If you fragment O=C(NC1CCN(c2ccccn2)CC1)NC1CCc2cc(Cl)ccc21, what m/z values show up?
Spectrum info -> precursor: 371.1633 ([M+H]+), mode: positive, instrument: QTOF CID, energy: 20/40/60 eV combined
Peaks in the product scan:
strong (>30%): 107.0607 116.0618 151.0312 161.1076 204.1134 221.1400
medium (5-30%): 115.0545 371.1639
Ion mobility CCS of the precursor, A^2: 186.7
